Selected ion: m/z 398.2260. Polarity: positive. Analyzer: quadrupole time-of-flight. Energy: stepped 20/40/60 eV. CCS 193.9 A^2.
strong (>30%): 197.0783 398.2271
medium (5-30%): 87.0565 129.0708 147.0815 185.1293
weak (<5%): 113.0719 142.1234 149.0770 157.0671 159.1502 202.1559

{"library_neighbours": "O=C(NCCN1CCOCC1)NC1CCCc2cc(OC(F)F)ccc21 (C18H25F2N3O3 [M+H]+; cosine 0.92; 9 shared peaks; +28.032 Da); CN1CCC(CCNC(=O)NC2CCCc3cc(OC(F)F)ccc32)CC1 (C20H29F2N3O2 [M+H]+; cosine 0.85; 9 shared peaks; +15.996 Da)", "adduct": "[M+H]+", "candidate_formulas": "C18H34F2NO4P (-1.6 ppm), C20H29F2N3O3 (+2.6 ppm), C17H36ClN3O3S (+5.4 ppm), C15H29F6N3O2 (+5.9 ppm), C20H32ClF4N (+7.0 ppm); 56 CHNOPSFCl formulas within 10 ppm", "formula": "C20H29F2N3O3", "precursor_ion": "C20H30F2N3O3+", "fragments": "197.0783 C11H11F2O+; 185.1293 C9H17N2O2+; 87.0565 C3H7N2O+", "smiles": "CC1(C)COCCN1CCNC(=O)NC1CCCc2cc(OC(F)F)ccc21"}
